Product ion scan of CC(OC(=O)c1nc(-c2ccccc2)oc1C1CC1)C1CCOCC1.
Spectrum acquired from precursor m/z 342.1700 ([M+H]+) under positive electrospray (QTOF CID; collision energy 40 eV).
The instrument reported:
strong (>30%): 212.0715 184.0762
medium (5-30%): 113.0969 95.0868
weak (<5%): 156.0814 129.0705 104.0507 103.0554
Ion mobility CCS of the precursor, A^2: 181.4
